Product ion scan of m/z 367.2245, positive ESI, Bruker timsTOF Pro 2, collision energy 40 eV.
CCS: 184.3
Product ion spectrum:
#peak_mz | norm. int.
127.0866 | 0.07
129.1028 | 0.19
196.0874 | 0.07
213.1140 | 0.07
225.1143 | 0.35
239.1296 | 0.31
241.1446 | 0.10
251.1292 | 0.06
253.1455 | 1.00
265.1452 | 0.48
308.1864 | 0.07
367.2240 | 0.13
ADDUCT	[M+H]+
FORMULA	C20H26N6O
SMILES	N(C)C(=O)CN1CCCN(c2nc(-c3cccnc3)nc3c2CCC3)CC1
NAME	N-methyl-2-{4-[2-(pyridin-3-yl)-5H,6H,7H-cyclopenta[d]pyrimidin-4-yl]-1,4-diazepan-1-yl}acetamide
